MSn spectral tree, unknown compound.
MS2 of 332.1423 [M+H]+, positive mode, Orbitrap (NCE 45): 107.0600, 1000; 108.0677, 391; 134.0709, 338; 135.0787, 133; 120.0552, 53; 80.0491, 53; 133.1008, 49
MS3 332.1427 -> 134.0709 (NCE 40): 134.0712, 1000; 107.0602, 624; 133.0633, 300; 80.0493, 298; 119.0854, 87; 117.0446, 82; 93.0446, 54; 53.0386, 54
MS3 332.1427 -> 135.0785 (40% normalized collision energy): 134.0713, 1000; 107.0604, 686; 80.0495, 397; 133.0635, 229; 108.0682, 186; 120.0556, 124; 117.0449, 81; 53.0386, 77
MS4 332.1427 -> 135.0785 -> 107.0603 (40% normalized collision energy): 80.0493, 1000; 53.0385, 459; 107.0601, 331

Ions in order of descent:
C17H22N3O2S+ -(C10H14O2S)-> C7H8N3+
C17H22N3O2S+ -(C10H13O2S)-> C7H9N3+ -(CH2N)-> C6H7N2+
formula	C17H21N3O2S
smiles	Cc1cc(C)c(C)c(S(=O)(=O)N2CCc3ncncc3C2)c1C
